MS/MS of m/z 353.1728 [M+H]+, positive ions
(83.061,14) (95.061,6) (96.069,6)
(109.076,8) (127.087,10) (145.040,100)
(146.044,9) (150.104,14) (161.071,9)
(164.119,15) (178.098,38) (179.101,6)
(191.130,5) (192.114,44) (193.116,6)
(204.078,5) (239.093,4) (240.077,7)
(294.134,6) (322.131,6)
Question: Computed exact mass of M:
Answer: 352.1648
Question: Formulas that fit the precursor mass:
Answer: C16H33O2PS2 (-1.2 ppm), C18H20N6O2 (+2.1 ppm), C16H25N4O3P (-2.6 ppm), C10H24F4N6OS (-3.7 ppm); 58 CHNOPSFCl formulas within 10 ppm
Question: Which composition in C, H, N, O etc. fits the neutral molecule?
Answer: C18H20N6O2
Question: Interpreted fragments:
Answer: 192.114 C10H14N3O+; 178.098 C9H12N3O+; 164.119 C9H14N3+; 161.071 C9H9N2O+; 150.104 C8H12N3+; 145.040 C8H5N2O+; 127.087 C6H11N2O+; 83.061 C4H7N2+
Question: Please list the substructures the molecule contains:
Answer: amide; lactam; benzene ring; imidazole; pyrazole
Question: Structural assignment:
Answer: CN1C(=O)CCC(NC(=O)c2n[nH]c3ccccc23)C1c1nccn1C
Question: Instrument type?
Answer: Bruker timsTOF Pro 2
Question: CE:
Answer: 40 eV
Question: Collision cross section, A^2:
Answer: 186.2
